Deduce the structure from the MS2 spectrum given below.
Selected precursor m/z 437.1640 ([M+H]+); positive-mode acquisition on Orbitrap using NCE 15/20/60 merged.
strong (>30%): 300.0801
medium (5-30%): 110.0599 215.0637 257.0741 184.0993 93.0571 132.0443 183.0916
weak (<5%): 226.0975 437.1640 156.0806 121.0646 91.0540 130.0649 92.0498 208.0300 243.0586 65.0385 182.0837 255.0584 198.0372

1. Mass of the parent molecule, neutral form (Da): 436.1569
2. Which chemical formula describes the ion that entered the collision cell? C23H25N4O3S+
3. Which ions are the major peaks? 300.0801 C15H14N3O2S+; 257.0741 C14H13N2OS+; 226.0975 C13H12N3O+; 132.0443 C8H6NO+; 93.0571 C6H7N+
4. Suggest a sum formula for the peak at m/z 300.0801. C15H14N3O2S+
5. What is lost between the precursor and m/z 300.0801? C8H11NO
6. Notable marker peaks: 91.0540 = benzyl/tropylium
7. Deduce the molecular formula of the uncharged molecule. C23H24N4O3S
8. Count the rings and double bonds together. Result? 14
9. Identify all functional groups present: amide, methoxy, thioether, benzene ring, pyridine, pyrimidine
10. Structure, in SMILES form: COc1ccccc1CNC(=O)CSc1nc(=O)n(Cc2ccccn2)c2c1CCC2
